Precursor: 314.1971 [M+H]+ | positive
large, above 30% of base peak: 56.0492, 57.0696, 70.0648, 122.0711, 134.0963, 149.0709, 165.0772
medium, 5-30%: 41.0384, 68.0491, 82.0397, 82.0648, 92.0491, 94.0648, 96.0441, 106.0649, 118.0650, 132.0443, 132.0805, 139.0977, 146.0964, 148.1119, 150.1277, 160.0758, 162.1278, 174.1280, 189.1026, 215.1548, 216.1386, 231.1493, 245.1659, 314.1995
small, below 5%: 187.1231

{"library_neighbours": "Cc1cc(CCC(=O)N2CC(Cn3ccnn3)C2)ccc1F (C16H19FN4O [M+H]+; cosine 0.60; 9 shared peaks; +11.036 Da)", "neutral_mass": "313.1903", "formula": "C17H23N5O", "fragments": "165.0772 C7H9N4O+; 160.0758 C10H10NO+; 149.0709 C8H9N2O+; 134.0963 C9H12N+; 122.0711 C6H8N3+; 70.0648 C4H8N+; 57.0696 C4H9+; 56.0492 C3H6N+", "smiles": "C(=O)(Nc1ccc(C(C)(C)C)cc1)N1CC(Cn2ccnn2)C1", "instrument": "Orbitrap ID-X", "collision_energy": "NCE 45"}
